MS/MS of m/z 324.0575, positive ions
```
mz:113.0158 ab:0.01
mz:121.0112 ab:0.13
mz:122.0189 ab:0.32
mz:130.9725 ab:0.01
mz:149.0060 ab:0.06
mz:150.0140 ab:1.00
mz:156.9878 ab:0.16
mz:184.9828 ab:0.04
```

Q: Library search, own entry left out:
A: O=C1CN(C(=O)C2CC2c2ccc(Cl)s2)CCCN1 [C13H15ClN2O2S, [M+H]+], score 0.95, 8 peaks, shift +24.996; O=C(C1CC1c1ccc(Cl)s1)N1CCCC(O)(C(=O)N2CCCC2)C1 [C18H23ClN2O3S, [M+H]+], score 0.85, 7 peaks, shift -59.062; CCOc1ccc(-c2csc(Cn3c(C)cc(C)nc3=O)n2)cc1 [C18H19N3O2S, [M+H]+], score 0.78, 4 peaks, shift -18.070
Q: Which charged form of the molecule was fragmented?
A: [M+H]+
Q: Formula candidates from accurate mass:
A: C14H14ClN3O2S (+2.2 ppm), C10H12F6NO2P (-2.4 ppm), C12H19ClNO3PS (-3.0 ppm), C16H12ClF2NO2 (-6.9 ppm), C15H9N5O2S (+7.8 ppm); 87 CHNOPSFCl formulas within 10 ppm
Q: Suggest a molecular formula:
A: C14H14ClN3O2S
Q: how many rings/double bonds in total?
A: 9
Q: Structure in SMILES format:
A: O=C(NCc1nc(C2CC2)no1)C1CC1c1ccc(Cl)s1
Q: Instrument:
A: Bruker timsTOF Pro 2
Q: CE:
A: 40 eV
Q: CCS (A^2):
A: 181.2
